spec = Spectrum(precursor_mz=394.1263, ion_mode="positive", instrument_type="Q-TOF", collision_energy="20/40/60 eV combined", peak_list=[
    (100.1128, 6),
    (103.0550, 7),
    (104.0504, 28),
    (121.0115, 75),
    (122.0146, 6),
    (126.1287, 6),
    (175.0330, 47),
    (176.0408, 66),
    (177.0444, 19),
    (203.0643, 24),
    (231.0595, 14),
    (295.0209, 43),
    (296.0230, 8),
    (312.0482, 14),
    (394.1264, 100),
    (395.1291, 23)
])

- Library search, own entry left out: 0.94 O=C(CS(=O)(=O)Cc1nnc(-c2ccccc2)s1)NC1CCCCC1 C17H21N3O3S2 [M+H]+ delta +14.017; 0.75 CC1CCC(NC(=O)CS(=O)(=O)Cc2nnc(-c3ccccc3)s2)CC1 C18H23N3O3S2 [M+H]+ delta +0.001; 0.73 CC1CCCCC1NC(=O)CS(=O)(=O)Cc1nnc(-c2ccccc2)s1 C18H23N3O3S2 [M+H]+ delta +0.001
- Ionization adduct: [M+H]+
- Candidate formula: C18H23N3O3S2
- Which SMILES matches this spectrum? CC(C(=O)NC1CCCCC1)S(=O)(=O)Cc1nnc(-c2ccccc2)s1
